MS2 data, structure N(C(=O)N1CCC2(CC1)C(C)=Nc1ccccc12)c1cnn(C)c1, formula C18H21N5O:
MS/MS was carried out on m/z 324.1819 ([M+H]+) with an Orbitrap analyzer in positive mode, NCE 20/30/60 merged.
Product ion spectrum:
[124.0506, 10%] "C5H6N3O+"
[156.0810, 11%] "C11H10N+"
[157.0888, 28%] "C11H11N+"
[158.0966, 13%] "C11H12N+"
[167.0929, 13%] "C7H11N4O+"
[168.0811, 38%] "C12H10N+"
[169.0889, 37%] "C12H11N+"
[172.1124, 20%] "C12H14N+"
[184.1123, 100%] "C13H14N+"
[201.1388, 13%] "C13H17N2+"
[227.1183, 72%] "C14H15N2O+"
[324.1824, 10%] "C18H22N5O+"
